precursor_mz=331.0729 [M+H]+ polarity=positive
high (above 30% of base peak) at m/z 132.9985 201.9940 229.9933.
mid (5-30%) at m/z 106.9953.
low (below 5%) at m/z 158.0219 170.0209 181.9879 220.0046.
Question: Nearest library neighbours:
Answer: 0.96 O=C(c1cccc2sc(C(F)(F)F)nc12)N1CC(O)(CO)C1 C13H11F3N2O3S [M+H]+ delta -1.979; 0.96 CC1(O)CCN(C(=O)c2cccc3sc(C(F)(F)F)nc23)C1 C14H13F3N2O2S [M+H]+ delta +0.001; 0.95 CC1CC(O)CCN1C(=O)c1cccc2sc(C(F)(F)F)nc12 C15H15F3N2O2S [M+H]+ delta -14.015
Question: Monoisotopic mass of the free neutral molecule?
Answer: 330.0650
Question: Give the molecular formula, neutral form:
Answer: C14H13F3N2O2S
Question: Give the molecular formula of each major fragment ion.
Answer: 201.9940 C8H3F3NS+
Question: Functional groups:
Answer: amide, benzene ring, thiazole, trifluoromethyl
Question: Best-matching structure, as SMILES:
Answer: c1cc(C(=O)N2CC(OCC)C2)c2nc(C(F)(F)F)sc2c1
Question: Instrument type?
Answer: Bruker timsTOF Pro 2
Question: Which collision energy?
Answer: 60 eV
Question: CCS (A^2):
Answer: 168.5
